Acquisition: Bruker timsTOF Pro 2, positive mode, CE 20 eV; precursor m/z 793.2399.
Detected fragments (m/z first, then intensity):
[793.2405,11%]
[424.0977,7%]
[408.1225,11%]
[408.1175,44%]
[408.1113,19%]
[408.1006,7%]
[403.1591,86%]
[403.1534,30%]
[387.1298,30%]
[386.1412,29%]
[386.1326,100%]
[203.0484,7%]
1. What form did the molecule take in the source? [2M+Na]+
2. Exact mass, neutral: 385.1249
3. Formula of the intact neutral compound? C17H18F3N3O4
